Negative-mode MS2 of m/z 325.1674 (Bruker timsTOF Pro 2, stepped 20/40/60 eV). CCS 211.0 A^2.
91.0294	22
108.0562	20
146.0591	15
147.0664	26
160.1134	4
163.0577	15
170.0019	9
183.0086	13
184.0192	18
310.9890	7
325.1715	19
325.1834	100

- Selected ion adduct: [M-H]-
- Formulas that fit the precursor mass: C15H31FO2S2 (-0.8 ppm), C18H22N4O2 (+1.2 ppm), C12H28Cl2N6 (-1.8 ppm), C15H32ClO3P (-9.5 ppm); 34 CHNOPSFCl formulas within 10 ppm
- Formula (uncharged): C18H22N4O2
- Best-matching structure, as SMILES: O(C)C1CC(c2nc(C)n[nH]2)N(CC2=Cc3ccccc3OC2)C1
- Compound: 5-[(2S,4R)-1-[(2H-chromen-3-yl)methyl]-4-methoxypyrrolidin-2-yl]-3-methyl-1H-1,2,4-triazole
